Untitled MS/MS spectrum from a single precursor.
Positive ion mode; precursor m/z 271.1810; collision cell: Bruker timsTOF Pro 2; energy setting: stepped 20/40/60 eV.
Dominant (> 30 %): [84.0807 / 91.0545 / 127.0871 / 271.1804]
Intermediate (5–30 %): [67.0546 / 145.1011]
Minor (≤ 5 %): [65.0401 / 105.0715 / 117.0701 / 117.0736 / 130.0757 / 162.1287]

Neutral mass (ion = [M+H-H2O]+): 271.1810 + 17.0033 = 288.1843 Da.
Considering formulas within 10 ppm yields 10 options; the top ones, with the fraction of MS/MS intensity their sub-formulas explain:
C17H24N2O2 +1.8 ppm, 95%
C14H25FN2O3 -2.2 ppm, 90%
C14H28N2O2S -9.9 ppm, 88%
Fragment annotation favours C17H24N2O2, with a +1.8 ppm error and RDBE of 7.
Identify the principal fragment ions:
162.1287 C11H16N+, loss of C6H7NO
145.1011 C11H13+, loss of C6H10N2O
127.0871 C6H11N2O+, loss of C11H12
91.0545 C7H7+, loss of C10H16N2O; benzyl/tropylium
84.0807 C5H10N+, loss of C12H13NO
67.0546 C5H7+, loss of C12H16N2O
65.0401 C5H5+, loss of C12H18N2O
Pieces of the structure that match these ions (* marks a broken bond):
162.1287 *NC(Cc1ccccc1)C1CC1
145.1011 *C(Cc1ccccc1)C1CC1
91.0545 *Cc1ccccc1
The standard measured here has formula C17H24N2O2 and structure O=C(NCC1(O)CCC1)NC(Cc1ccccc1)C1CC1.
